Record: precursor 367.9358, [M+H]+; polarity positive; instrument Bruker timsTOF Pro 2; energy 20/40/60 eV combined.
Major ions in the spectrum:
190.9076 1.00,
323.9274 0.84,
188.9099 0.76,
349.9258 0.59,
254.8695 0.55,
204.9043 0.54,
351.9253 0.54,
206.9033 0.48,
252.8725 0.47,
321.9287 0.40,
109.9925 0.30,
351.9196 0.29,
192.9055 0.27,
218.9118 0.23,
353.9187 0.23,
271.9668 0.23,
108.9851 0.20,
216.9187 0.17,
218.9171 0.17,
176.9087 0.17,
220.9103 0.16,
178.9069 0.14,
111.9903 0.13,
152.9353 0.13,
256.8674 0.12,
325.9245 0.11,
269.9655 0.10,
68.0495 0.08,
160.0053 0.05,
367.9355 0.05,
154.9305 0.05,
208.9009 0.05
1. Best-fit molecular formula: C11H11BrClNO4S
2. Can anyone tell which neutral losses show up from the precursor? H2O (water) to 349.9258, CH2O2 (formic acid (or H2O + CO)) to 321.9287
3. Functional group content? carboxylic acid, sulfonamide, benzene ring, pyrrolidine, aryl chloride, aryl bromide
4. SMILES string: O=C(O)C1CCN(S(=O)(=O)c2ccc(Br)cc2Cl)C1
